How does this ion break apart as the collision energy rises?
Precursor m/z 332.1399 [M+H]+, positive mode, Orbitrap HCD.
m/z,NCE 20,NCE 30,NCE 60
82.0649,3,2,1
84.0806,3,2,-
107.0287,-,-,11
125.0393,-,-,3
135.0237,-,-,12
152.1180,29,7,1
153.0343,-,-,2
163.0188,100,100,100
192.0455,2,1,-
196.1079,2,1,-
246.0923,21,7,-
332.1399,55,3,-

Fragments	246.0923 C14H13FNO2+, 163.0188 C9H4FO2+, 152.1180 C8H14N3+, 135.0237 C8H4FO+, 107.0287 C7H4F+
Formula	C17H18FN3O3
Smiles	O=C(c1cc(F)cc2ccoc12)N1CCC(N2CCNC2=O)CC1
